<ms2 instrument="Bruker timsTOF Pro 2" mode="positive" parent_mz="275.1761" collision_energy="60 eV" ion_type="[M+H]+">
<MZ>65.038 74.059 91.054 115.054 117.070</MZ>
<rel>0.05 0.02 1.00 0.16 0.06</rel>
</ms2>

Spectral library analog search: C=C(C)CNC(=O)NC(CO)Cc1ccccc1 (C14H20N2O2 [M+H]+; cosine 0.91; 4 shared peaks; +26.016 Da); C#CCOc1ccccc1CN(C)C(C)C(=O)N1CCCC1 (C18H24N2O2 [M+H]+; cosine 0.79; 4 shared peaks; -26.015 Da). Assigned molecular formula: C16H22N2O2. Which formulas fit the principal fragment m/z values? 117.070 C9H9+; 115.054 C9H7+; 91.054 C7H7+. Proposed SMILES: C=CC(C)NC(=O)N1CCOC(Cc2ccccc2)C1.
